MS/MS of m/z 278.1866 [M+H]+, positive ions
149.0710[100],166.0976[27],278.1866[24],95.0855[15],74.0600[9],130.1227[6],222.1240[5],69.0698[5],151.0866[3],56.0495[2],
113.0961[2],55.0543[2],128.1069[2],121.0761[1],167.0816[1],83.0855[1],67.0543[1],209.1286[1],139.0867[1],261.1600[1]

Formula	C15H23N3O2
Precursor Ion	C15H24N3O2+
Smiles	CC(C)c1ncncc1C(=O)NC1CCOC(C)(C)C1
Instrument	Orbitrap ID-X
Collision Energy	NCE 30%
